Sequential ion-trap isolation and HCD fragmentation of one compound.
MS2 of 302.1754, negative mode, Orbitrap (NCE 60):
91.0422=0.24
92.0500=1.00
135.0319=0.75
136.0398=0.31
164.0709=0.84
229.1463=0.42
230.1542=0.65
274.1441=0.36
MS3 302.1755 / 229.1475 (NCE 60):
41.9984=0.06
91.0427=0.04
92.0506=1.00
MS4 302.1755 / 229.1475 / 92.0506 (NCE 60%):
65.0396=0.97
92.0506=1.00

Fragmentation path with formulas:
C18H24NO3-, minus C3H5O2 gives C15H19NO-, minus C9H13O gives C6H6N-
Q: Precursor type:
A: [M-H]-
Q: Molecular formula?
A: C18H25NO3
Q: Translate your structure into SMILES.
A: CCOC(=O)c1ccc(NC(=O)CCC2CCCCC2)cc1
